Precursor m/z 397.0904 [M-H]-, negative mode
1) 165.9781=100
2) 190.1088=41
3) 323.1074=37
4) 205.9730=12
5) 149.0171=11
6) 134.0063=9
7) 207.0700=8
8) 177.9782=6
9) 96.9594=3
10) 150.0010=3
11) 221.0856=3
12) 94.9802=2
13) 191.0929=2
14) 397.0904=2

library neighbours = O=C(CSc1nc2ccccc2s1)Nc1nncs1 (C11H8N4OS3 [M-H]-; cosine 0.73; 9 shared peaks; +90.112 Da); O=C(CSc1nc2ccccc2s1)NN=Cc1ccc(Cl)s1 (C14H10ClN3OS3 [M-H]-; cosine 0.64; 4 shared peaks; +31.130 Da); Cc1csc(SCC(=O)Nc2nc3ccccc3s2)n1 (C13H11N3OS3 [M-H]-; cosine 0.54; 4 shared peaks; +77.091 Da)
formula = C18H18N6OS2
fragments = 207.0700 C9H11N4S-; 205.9730 C9H4NOS2-; 190.1088 C9H12N5-; 177.9782 C8H4NS2-; 165.9781 C7H4NS2-; 134.0063 C7H4NS-
groups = amide, nitrile, thioether, benzene ring, thiazole, pyrimidine
smiles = CCN(CC)c1ncc(C#N)c(NC(=O)CSc2nc3ccccc3s2)n1
instrument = Orbitrap ID-X
collision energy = NCE 30%
